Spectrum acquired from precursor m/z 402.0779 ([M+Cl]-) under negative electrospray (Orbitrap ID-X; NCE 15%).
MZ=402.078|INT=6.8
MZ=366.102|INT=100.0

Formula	C20H18ClN3O2
Smiles	c1cc(Cl)ccc1NC(=O)CNC(=O)CCc1ccc2ccccc2n1
